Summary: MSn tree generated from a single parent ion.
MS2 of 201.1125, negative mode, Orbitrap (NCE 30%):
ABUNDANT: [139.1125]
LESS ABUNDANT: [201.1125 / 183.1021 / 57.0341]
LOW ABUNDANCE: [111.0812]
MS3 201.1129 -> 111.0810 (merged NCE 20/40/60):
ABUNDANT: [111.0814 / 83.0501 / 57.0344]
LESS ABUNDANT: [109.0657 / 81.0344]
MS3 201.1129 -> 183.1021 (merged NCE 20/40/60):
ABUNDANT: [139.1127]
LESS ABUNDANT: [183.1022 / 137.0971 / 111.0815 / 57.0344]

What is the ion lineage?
C10H17O4- -(C3H6O3)-> C7H11O-
C10H17O4- -(H2O)-> C10H15O3-
Q: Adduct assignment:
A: [M-H]-
Q: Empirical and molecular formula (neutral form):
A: C10H18O4
Q: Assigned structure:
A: O=C(O)CCCCCCCCC(=O)O
Q: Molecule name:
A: sebacic acid
